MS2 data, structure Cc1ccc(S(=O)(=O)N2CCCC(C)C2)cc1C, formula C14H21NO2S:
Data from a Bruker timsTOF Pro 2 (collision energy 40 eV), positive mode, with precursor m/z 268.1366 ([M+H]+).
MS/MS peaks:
peak_mz	70.065	77.039	79.054	84.081	98.097	103.055	105.070
intensity	4	16	23	31	37	15	100
ann	C4H8N+	C6H5+	C6H7+	C5H10N+	C6H12N+	C8H7+	C8H9+
CCS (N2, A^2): 160.1
